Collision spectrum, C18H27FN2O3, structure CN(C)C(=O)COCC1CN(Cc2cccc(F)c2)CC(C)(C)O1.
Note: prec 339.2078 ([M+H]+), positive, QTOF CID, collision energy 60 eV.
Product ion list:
83.0293 13
84.0811 9
86.0606 3
87.0676 2
104.0708 6
109.0452 100
Collision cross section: 180.5
